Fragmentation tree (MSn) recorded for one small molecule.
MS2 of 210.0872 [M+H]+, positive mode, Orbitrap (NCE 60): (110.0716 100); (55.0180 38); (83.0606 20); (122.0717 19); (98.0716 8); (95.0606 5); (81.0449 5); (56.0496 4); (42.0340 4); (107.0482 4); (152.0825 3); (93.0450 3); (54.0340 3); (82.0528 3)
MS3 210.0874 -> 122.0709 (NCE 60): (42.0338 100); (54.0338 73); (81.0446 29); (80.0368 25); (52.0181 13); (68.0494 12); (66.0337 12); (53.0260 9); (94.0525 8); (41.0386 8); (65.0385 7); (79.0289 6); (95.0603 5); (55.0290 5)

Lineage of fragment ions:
C9H12N3O3+ -(C3H4O3)-> C6H8N3+
Question: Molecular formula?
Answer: C9H11N3O3
Question: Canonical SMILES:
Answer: C1Cn2nc(C)cc2N(CC(=O)O)C1=O
